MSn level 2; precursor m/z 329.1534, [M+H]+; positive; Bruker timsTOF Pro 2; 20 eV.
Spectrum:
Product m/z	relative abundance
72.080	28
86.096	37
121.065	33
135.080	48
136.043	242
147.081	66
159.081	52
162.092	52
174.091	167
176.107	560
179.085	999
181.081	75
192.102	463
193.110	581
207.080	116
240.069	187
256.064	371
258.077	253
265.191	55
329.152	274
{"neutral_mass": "328.1457", "precursor_ion": "C15H25N2O4S+", "fragments": "193.110 C11H15NO2+; 192.102 C11H14NO2+; 176.107 C11H14NO+", "formula": "C15H24N2O4S", "rdbe": "5", "smiles": "N(CC)(CC)S(=O)(=O)N1CCOC(c2cccc(OC)c2)C1"}
